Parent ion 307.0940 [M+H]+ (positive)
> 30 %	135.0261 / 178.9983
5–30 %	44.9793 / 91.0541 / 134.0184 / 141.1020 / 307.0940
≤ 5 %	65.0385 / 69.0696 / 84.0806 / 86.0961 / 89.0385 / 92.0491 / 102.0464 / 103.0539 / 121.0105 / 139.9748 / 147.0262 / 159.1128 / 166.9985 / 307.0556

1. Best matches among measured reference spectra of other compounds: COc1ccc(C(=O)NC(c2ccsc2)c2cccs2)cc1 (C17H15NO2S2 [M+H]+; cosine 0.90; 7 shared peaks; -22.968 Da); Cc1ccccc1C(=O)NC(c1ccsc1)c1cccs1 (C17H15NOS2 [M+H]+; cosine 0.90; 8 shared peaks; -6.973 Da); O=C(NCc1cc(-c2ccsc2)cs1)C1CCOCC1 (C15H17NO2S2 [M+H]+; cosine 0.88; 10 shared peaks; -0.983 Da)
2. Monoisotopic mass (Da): 306.0861
3. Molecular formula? C15H18N2OS2
4. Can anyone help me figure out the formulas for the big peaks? 178.9983 C9H7S2+; 141.1020 C7H13N2O+; 92.0491 C6H6N+; 65.0385 C5H5+
5. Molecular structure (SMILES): O=C(NCc1cc(-c2ccsc2)cs1)NC1CCCC1
6. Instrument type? Orbitrap ID-X, MSn scans merged into one pseudo-MS2
7. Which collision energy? NCE 15/20/40/60 merged
